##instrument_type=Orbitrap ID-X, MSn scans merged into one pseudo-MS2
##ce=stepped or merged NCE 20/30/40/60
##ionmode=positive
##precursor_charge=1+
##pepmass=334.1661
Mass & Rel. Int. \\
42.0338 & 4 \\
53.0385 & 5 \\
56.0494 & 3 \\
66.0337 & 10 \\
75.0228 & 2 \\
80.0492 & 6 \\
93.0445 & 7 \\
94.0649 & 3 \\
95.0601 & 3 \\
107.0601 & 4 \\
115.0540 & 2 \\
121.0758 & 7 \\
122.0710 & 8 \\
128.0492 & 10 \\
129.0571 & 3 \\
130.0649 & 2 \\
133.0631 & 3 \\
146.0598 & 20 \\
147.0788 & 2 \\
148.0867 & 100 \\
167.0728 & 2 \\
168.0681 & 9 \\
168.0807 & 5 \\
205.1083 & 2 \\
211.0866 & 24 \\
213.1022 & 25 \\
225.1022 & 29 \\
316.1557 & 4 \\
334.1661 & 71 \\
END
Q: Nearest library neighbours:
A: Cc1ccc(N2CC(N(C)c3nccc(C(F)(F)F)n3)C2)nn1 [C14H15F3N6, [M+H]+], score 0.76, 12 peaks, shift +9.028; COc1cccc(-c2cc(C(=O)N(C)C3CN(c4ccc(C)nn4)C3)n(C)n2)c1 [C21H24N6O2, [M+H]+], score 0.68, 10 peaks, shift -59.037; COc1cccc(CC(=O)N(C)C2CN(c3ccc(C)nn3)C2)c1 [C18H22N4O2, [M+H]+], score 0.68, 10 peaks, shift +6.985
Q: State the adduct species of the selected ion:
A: [M+H]+
Q: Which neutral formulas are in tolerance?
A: C11H20F5N5O (+0.1 ppm), C19H19N5O (-0.4 ppm), C11H21ClFN9 (-1.3 ppm), C9H25F2N7S2 (+2.2 ppm), C14H19F4N5 (+3.5 ppm); 18 CHNOPSFCl formulas within 5 ppm
Q: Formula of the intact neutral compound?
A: C19H19N5O
Q: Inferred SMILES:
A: c1cc(N2CC(N(C)C(=O)c3nccc4ccccc34)C2)nnc1C
